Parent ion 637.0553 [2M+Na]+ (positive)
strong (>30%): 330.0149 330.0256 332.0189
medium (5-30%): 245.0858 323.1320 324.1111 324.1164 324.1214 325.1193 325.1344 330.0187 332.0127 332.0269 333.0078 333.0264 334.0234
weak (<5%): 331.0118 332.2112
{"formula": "C13H14BrN3O", "instrument": "Bruker timsTOF Pro 2", "collision_energy": "20 eV"}
